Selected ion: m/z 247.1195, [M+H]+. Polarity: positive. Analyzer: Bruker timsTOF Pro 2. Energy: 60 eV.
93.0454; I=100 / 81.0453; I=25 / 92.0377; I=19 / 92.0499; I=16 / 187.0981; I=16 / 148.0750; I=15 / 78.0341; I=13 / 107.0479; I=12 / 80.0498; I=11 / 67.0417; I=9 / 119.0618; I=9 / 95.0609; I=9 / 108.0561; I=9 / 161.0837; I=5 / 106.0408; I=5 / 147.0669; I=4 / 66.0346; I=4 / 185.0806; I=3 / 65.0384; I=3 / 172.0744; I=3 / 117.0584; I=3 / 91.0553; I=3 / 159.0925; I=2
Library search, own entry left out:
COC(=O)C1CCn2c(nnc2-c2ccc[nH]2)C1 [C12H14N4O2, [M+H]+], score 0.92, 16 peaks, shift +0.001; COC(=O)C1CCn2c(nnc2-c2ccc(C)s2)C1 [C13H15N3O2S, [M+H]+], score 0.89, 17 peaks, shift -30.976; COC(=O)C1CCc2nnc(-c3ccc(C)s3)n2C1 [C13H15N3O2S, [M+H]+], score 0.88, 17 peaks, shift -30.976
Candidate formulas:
C12H14N4O2 (+2.2 ppm), C10H19N2O3P (-4.5 ppm), C11H19ClN2O2 (-5.2 ppm), C7H15ClN8 (+5.7 ppm), C7H14F4N4O (+7.5 ppm); 11 CHNOPSFCl formulas within 10 ppm
Write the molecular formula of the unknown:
C12H14N4O2
Ion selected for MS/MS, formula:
C12H15N4O2+
Suggested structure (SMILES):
O=C(OC)C1CCc2nnc(-c3ccc[nH]3)n2C1
